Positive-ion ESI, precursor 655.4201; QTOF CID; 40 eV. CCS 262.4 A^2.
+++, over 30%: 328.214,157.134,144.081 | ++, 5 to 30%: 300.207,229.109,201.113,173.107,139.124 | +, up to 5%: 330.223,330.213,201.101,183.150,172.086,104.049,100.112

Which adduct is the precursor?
[2M+H]+
Top-ranked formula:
C18H25N5O
Q: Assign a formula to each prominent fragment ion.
328.214 C18H26N5O+, 229.109 C12H13N4O+, 201.113 C11H13N4+, 172.086 C10H10N3+, 157.134 C8H17N2O+, 139.124 C8H15N2+
functional_groups:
amide; secondary amine; benzene ring
Assigned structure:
CC(NCC(=O)N1CCCCCC1)c1cn(-c2ccccc2)nn1
